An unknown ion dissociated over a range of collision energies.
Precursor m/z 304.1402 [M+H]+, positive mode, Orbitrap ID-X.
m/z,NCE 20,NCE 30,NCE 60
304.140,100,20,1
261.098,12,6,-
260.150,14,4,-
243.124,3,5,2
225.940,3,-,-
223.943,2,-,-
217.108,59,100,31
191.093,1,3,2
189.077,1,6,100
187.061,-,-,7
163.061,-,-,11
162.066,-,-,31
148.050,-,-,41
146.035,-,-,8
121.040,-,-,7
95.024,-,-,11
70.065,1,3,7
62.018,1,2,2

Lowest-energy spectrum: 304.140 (C14H18N5O3+) on top. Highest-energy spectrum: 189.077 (C9H9N4O+) on top.
1. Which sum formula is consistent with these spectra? C14H17N5O3
2. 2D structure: CCn1cc(C(=O)O)c(=O)c2cnc(N3CCNCC3)nc21
3. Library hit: pipemidic acid
